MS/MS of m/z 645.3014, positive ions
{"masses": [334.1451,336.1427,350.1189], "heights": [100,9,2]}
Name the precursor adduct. [2M+Na]+. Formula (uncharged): C16H25NO3S. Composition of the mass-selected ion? C32H50N2NaO6S2+. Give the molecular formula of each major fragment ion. 334.1451 C16H25NNaO3S+. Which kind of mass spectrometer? Bruker timsTOF Pro 2. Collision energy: 20/40/60 eV combined. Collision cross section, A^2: 258.8.
